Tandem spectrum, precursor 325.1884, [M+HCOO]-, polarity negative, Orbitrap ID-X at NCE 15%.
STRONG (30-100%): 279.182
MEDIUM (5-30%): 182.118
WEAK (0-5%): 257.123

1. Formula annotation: C14H24N4O2
2. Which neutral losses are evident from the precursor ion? CH2O2 (formic acid from the adduct) to 279.182
3. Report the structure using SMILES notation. Cn1nccc1NC(=O)NC(C)(CO)C1CCCCC1
